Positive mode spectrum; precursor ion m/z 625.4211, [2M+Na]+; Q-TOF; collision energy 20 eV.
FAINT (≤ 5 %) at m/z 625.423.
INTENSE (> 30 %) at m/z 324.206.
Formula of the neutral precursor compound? C18H27N3O
What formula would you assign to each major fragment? 324.206 C18H27N3NaO+
In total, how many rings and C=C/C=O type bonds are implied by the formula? 7
